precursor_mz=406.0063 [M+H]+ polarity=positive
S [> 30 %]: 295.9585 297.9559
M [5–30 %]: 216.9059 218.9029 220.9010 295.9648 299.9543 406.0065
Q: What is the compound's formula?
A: C16H13BrClN5O
Q: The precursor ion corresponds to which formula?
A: C16H14BrClN5O+
Q: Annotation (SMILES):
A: Cc1ccc(-n2nc(C)cc2NC(=O)c2ccc(Br)c(Cl)c2)nn1
Q: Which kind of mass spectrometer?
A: Bruker timsTOF Pro 2
Q: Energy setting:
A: 20 eV
Q: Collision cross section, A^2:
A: 187.9
